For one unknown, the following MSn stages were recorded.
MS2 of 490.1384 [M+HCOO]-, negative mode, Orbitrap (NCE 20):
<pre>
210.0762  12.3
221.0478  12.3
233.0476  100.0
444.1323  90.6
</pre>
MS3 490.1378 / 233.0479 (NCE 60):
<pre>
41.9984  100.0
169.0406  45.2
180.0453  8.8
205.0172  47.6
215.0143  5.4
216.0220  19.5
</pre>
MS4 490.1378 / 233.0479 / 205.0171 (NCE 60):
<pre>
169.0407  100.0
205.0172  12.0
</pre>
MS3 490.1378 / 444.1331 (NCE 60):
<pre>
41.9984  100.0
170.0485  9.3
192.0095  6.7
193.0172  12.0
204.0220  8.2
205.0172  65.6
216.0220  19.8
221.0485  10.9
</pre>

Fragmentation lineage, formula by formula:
C23H25ClN3O7-, minus C11H15NO6 gives C12H10ClN2O-, minus C2H4 gives C10H6ClN2O-
C23H25ClN3O7-, minus CH2O2 gives C22H23ClN3O5-
1. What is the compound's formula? C22H24ClN3O5
2. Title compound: 7'-CHLORO-1-(3,4,5-TRIMETHOXYBENZOYL)-3',4'-DIHYDRO-1'H-SPIRO[PIPERIDINE-4,2'-QUINAZOLIN]-4'-ONE
3. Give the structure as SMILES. COc1cc(C(=O)N2CCC3(CC2)NC(=O)c2ccc(Cl)cc2N3)cc(OC)c1OC
